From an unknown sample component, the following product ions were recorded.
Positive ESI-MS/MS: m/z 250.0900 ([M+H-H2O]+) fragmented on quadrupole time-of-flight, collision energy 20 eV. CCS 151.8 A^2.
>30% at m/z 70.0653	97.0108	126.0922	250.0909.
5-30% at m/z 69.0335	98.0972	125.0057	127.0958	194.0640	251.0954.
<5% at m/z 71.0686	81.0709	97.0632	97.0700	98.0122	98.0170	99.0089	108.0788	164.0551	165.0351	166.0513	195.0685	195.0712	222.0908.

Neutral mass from [M+H-H2O]+: 250.0900 + 17.0033 = 267.0933 Da.
Of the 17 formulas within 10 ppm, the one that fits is C13H17NO3S (+1.4 ppm, RDBE 6).
Product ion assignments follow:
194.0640 C10H12NOS+, loss of C3H4O
126.0922 C7H12NO+, loss of C6H4OS
125.0057 C6H5OS+, loss of C7H11NO
98.0972 C6H12N+, loss of C7H4O2S
97.0108 C5H5S+, loss of C8H11NO2
70.0653 C4H8N+, loss of C9H8O2S
69.0335 C4H5O+, loss of C9H11NOS
Interpreted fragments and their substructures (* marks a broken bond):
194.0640 *CN(C(=O)Cc1ccsc1)C1CC1
125.0057 *C(=O)Cc1ccsc1
98.0972 *C(C)CN(*)C1CC1
97.0108 *Cc1ccsc1
Correct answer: CC(CN(C(=O)Cc1ccsc1)C1CC1)C(=O)O with formula C13H17NO3S
